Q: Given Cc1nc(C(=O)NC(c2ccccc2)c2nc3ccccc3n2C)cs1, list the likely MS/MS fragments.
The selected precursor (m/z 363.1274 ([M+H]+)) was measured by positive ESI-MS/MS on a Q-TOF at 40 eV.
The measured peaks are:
```
peak_mz = 126.001 rel_int = 6
peak_mz = 180.082 rel_int = 8
peak_mz = 206.084 rel_int = 4
peak_mz = 220.100 rel_int = 5
peak_mz = 221.108 rel_int = 100
```
Collision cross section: 189.2
